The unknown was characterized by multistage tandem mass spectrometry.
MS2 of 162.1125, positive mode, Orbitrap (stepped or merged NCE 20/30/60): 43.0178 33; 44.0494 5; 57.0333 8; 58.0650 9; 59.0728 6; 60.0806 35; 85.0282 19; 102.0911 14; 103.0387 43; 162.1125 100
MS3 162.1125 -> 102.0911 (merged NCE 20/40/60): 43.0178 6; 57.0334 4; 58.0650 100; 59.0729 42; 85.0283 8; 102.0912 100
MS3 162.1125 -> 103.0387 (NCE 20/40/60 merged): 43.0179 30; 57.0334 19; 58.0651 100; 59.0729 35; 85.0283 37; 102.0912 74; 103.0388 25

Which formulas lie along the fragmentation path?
C7H16NO3+ -(C2H4O2)-> C5H12NO+
C7H16NO3+ -(C3H9N)-> C4H7O3+
adduct: [M]+
formula: C7H16NO3+
smiles: C[N+](C)(C)CC(O)CC(=O)O
name: L-carnitine
